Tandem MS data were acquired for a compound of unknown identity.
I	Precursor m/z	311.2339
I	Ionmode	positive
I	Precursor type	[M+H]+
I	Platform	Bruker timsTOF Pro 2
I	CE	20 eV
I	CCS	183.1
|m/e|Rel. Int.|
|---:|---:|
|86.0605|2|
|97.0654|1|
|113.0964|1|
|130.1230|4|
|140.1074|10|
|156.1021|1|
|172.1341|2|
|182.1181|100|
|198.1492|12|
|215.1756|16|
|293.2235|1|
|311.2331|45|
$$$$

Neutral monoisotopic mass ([M+H]+): 311.2339 - 1.0073 = 310.2266 Da
Only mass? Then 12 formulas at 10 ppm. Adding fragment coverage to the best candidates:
C10H30N8OS +1.0 ppm, 6%
C17H30N2O3 +3.2 ppm, 100%
C11H31N6O2P +6.5 ppm, 17%
The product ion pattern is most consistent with C17H30N2O3 (mass error +3.2 ppm, RDBE 4).
Major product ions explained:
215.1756 C11H23N2O2+, loss of C6H8O
198.1492 C11H20NO2+, loss of C6H11NO
182.1181 C10H16NO2+, loss of C7H15NO
140.1074 C8H14NO+, loss of C9H17NO2
130.1230 C7H16NO+, loss of C10H15NO2
Pretty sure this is CC(CC(=O)NCC1(C)CCOCC1)NC(=O)C1CCCC1 - formula checks out as C17H30N2O3.
Be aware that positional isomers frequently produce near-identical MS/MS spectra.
